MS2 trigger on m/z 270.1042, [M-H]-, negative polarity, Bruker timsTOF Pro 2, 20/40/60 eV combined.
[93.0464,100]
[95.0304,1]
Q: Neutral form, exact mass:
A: 271.1121
Q: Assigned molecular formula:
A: C15H14FN3O
Q: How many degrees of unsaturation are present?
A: 10
Q: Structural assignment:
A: c1cnccc1NC(=O)NC1CC1c1ccc(F)cc1
